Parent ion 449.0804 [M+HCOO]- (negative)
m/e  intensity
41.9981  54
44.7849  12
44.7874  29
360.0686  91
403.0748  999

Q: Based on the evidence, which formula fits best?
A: C14H20N4O6S2
Q: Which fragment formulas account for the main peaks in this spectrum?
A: 403.0748 C14H19N4O6S2-, 360.0686 C13H18N3O5S2-, 41.9981 CNO-
Q: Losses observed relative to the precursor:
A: CH2O2 (formic acid from the adduct) to 403.0748
Q: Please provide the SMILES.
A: COC(=O)c1csc(S(=O)(=O)N2CCN(C(C)C(=O)NC(N)=O)CC2)c1
Q: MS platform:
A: Orbitrap ID-X
Q: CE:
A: 15% (normalized)
